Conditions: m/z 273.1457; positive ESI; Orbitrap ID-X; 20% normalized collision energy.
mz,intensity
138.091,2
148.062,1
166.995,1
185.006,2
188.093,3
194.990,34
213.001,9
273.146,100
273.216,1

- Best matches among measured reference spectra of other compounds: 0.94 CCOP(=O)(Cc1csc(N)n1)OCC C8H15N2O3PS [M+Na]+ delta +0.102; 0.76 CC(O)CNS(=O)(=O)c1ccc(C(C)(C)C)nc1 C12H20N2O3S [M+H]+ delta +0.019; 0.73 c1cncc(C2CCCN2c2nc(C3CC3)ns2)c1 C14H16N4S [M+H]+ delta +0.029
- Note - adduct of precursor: [M+H]+
- Possible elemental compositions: C9H21FN2O6 (+0.2 ppm), C13H16N6O (-0.5 ppm), C15H19F3O (-1.4 ppm), C18H18F2 (+2.8 ppm), C10H17FN6O2 (-4.7 ppm); 8 CHNOPSFCl formulas within 5 ppm
- Assigned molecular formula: C13H16N6O
- State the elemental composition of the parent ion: C13H17N6O+
- Inferred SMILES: c1nc2ncnc(N3CCC(N4CCCC4=O)C3)c2[nH]1
